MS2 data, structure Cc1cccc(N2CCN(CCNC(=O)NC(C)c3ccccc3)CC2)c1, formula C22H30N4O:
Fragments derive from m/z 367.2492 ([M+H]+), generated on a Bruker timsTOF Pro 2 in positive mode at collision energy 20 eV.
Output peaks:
87.0555   6 <C3H7N2O+>, 191.1187   15 <C11H15N2O+>, 203.1548   3 <C13H19N2+>
220.1818   28 <C13H22N3+>, 246.1610   71 <C14H20N3O+>, 367.2500   100 <C22H31N4O+>
